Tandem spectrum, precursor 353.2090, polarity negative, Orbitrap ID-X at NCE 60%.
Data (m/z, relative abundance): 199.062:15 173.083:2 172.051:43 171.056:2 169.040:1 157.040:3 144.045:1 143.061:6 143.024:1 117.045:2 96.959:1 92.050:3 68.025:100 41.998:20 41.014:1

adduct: [M-H]-
formula: C19H26N6O
smiles: O=C(Nc1cccc(Cn2cncn2)c1)N1CCCC(N2CCCC2)C1
